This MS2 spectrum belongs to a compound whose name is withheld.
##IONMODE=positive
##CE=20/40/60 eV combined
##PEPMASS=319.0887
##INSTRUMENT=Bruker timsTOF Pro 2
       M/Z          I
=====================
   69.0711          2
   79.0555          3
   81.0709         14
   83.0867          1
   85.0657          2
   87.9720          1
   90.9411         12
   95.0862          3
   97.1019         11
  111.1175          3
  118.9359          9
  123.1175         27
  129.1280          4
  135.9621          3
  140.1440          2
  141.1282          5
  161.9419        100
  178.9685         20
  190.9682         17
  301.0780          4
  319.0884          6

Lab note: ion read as [M+H]+, so M = 319.0887 - 1.0073 = 318.0814 Da.
Formula: C13H19ClN2O3S, +2.9 ppm, RDBE 5 (one of 79 candidates at 10 ppm).
Taking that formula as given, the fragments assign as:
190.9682 C5H4ClN2O2S+, loss of C8H16O
178.9685 C4H4ClN2O2S+, loss of C9H16O
161.9419 C4HClNO2S+, loss of C9H19NO
123.1175 C9H15+, loss of C4H5ClN2O3S
118.9359 C3ClOS+, loss of C10H20N2O2
97.1019 C7H13+, loss of C6H7ClN2O3S
81.0709 C6H9+, loss of C7H11ClN2O3S
It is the C13H19ClN2O3S compound drawn as C1CC(CNC(=O)c2snc(O)c2Cl)C(C(C)(C)C)O1.
